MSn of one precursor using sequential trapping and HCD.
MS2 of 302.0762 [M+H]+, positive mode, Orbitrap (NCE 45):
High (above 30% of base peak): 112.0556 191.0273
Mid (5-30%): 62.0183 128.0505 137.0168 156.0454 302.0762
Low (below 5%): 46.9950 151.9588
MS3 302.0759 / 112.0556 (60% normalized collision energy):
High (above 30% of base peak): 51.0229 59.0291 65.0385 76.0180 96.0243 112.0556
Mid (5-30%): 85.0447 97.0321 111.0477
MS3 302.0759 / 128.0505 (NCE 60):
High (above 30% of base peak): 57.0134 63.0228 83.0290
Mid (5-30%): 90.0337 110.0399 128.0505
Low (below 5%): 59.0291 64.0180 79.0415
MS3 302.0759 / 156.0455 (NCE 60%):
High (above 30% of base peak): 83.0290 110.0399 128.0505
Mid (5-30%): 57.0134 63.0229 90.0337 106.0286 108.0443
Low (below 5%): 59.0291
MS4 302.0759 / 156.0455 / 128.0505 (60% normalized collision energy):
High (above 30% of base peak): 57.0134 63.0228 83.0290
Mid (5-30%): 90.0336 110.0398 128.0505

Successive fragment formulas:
C15H13FN3OS+, minus C9H6N2OS gives C6H7FN+
FORMULA: C15H12FN3OS
SMILES: Cc1nc2cc(NC(=O)c3ncc(F)cc3C)ccc2s1
